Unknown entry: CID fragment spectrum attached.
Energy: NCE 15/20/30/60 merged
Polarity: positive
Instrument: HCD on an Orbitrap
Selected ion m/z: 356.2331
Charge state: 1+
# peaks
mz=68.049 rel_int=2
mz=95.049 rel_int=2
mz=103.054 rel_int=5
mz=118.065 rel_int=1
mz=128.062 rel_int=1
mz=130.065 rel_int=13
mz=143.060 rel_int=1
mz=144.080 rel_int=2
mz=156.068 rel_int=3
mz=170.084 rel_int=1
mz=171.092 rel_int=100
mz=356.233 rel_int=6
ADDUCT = [M+H]+
FRAGMENTS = 171.092 C11H11N2+, 156.068 C10H8N2+, 103.054 C8H7+
FORMULA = C21H29N3O2
SMILES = Cc1nn(-c2ccccc2)cc1CNCC1CCC2(CCOCC2)C1O
NAME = 2-({[(3-methyl-1-phenyl-1H-pyrazol-4-yl)methyl]amino}methyl)-8-oxaspiro[4.5]decan-1-ol
